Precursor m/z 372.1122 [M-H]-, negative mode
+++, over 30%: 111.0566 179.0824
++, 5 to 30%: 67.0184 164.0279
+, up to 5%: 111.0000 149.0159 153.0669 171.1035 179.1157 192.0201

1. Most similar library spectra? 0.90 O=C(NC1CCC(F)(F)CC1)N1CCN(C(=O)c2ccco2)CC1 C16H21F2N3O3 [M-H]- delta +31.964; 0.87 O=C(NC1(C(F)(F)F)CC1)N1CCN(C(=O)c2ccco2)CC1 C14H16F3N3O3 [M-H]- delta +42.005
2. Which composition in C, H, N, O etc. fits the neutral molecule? C19H20ClN3O3
3. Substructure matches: amide; urea; benzene ring; piperazine; furan; aryl chloride
4. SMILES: O=C(NC1CCc2c(Cl)cccc21)N1CCN(C(=O)c2ccco2)CC1
5. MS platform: Bruker timsTOF Pro 2
6. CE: 40 eV
7. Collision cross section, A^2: 194.9
